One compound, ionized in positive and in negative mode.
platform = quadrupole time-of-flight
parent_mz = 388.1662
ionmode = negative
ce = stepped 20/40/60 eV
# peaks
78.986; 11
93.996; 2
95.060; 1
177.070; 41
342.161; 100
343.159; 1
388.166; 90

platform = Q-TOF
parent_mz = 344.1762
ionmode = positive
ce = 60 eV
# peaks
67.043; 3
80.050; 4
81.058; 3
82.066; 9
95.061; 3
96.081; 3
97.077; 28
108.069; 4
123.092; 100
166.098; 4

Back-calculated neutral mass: 343.1680 from 388.1662 as [M+HCOO]-, 343.1689 from 344.1762 as [M+H]+.
Formula	C14H25N5O3S
Fragments	from the [M+H]+ precursor, 123.092 C7H11N2+, 108.069 C6H8N2+, 97.077 C5H9N2+, 82.066 C5H8N+, 80.050 C5H6N+
Smiles	Cc1c(C(C)NC(=O)NC2CCN(S(C)(=O)=O)CC2)cnn1C
